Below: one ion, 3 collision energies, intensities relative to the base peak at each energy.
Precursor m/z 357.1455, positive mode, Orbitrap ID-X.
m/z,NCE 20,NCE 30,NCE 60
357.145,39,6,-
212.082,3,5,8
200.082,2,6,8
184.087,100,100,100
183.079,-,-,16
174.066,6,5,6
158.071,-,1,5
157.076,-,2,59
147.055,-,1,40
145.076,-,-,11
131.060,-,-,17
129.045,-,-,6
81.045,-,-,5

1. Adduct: [M+H]+
2. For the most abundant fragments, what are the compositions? 184.087 C11H10N3+, 157.076 C10H9N2+, 131.060 C8H7N2+
3. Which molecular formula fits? C20H16N6O
4. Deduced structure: O=c1ccc(-c2ccncc2)nn1C1CN(c2cnc3ccccc3n2)C1
